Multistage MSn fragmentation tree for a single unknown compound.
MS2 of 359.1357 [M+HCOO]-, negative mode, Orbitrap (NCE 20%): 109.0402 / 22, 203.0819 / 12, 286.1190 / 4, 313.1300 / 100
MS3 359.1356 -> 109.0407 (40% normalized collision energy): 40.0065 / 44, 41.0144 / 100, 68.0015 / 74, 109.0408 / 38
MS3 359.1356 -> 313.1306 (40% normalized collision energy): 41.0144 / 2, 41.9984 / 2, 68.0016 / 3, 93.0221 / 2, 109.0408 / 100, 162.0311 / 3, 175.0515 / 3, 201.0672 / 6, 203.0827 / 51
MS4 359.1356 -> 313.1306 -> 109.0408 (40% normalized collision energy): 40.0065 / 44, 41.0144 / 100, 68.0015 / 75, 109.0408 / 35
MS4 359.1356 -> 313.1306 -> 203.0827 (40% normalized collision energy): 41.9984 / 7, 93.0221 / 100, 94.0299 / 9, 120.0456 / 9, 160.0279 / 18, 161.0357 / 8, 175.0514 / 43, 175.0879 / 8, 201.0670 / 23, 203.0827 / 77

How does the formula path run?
C17H19N4O5- -(C12H14N2O4)-> C5H5N2O-
C17H19N4O5- -(CH2O2)-> C16H17N4O3- -(C11H12N2O2)-> C5H5N2O-
C17H19N4O5- -(CH2O2)-> C16H17N4O3- -(C5H6N2O)-> C11H11N2O2-
Molecular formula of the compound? C16H18N4O3. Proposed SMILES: O=C(c1cncc(O)c1)N1CCCCC1c1noc(C2CC2)n1.
